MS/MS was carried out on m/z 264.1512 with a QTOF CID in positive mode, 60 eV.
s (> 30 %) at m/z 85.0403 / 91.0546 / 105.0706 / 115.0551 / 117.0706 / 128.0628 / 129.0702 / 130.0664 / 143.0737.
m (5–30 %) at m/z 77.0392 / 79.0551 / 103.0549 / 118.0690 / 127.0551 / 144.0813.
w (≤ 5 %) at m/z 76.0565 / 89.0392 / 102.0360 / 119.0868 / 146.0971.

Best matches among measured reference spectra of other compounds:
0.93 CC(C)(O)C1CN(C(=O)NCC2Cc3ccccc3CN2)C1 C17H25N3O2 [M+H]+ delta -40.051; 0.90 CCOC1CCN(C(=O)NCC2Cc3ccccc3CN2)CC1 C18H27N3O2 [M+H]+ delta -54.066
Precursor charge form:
[M+H]+
Neutral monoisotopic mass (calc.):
263.1434
What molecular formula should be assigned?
C14H18FN3O
Key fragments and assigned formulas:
128.0628 C5H7FN3+, 91.0546 C7H7+, 85.0403 C3H5N2O+
What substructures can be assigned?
secondary amine, urea, benzene ring
SMILES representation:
c1cccc2c1CNC(CNC(=O)N1CC(F)C1)C2
